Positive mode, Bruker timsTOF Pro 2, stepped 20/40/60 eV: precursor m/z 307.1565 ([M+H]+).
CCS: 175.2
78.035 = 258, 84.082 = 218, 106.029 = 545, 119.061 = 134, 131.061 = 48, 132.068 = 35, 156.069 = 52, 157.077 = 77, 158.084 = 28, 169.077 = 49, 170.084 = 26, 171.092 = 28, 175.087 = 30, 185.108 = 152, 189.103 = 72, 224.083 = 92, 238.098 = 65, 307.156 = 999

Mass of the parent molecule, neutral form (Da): 306.1481
What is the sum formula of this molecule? C18H18N4O
Do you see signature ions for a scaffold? 84.082 = tetrahydropyridinium (piperidine type)
Connectivity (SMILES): O=C(c1ccncc1)N1CCCCC1c1nc2ccccc2[nH]1
